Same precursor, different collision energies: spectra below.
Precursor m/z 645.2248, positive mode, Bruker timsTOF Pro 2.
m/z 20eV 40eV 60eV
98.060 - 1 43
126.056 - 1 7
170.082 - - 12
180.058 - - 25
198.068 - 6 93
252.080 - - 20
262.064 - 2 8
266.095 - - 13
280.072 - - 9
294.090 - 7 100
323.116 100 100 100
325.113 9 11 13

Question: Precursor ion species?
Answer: [2M+H]+
Question: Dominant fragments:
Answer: 323.116 C16H20ClN2O3+, 294.090 C15H17ClNO3+, 266.095 C14H17ClNO2+, 198.068 C10H13ClNO+, 180.058 C10H11ClN+, 170.082 C8H12NO3+, 98.060 C5H8NO+
Question: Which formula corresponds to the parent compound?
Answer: C16H19ClN2O3
Question: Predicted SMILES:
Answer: O=C1CCC(C(=O)N2CCOC(c3ccc(Cl)cc3)C2)CN1
